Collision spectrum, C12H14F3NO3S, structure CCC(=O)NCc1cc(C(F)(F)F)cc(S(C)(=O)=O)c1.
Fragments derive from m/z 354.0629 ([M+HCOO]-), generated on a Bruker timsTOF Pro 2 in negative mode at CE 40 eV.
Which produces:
# abundant [>30%]
160.014 223.004 244.095
# less abundant [5-30%]
78.985 159.042 232.025 252.032 308.059
